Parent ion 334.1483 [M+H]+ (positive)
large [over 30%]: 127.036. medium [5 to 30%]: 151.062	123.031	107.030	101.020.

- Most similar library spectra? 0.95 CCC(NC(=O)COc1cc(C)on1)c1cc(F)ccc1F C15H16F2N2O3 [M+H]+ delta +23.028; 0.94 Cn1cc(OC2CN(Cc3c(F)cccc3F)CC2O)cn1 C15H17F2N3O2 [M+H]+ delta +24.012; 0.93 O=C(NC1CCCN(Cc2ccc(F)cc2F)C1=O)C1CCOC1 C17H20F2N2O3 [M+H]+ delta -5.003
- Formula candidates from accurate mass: C16H17F2N5O (+2.7 ppm), C15H22ClF2N3O (-2.8 ppm), C13H24ClN5OS (+6.0 ppm), C11H20FN7O2S (+8.1 ppm); 44 CHNOPSFCl formulas within 10 ppm
- Deduce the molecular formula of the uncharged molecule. C16H17F2N5O
- Best-matching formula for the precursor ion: C16H18F2N5O+
- Can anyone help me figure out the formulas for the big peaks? 151.062 C6H7N4O+; 127.036 C7H5F2+; 123.031 C4H3N4O+
- Any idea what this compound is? N-cyclopropyl-N-[(2,4-difluorophenyl)methyl]-4H,5H,6H,7H-[1,2,4]triazolo[1,5-a]pyrimidine-2-carboxamide
- Connectivity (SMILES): O=C(c1nc2n(n1)CCCN2)N(Cc1ccc(F)cc1F)C1CC1
- Which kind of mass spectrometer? Bruker timsTOF Pro 2
- Collision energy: 60 eV
- Collision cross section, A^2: 176.3
